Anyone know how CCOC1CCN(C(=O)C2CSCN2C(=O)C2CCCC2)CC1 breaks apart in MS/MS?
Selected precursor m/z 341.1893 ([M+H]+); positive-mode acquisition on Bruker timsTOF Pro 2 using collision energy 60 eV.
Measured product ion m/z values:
strong (>30%): 88.0221 [C3H6NS+] 69.0708 [C5H9+]
medium (5-30%): 84.0813 [C5H10N+] 97.0652 [C6H9O+]
weak (<5%): 130.1228 [C7H16NO+]
CCS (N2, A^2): 181.9
